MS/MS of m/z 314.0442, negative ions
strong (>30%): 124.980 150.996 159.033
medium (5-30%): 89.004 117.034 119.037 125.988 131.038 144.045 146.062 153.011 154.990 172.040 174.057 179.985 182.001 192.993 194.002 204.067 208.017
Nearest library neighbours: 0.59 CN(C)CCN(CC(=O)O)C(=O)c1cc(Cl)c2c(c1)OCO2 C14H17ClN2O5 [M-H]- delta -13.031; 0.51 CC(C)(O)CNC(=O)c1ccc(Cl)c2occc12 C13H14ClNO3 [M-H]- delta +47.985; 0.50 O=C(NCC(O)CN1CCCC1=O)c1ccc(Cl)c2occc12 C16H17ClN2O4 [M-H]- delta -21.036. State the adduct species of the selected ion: [M-H]-. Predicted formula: C13H14ClNO6. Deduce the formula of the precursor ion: C13H13ClNO6-. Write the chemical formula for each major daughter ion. 208.017 C10H7ClNO2-, 150.996 C8H4ClO-, 124.980 C6H2ClO-. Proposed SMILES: COCCN(CC(=O)O)C(=O)c1cc(Cl)c2c(c1)OCO2. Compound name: 2-[1-(7-chloro-1,3-dioxaindan-5-yl)-N-(2-methoxyethyl)formamido]acetic acid. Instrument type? Bruker timsTOF Pro 2. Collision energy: 40 eV. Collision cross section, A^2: 177.1.
